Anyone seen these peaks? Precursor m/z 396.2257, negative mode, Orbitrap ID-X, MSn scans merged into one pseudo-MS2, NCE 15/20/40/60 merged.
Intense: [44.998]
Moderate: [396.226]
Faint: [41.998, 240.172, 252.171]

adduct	[M+HCOO]-
neutral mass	351.2270
formula	C17H29N5O3
smiles	Cc1noc(CCNC(=O)NCC2(N3CCOCC3)CCCCC2)n1
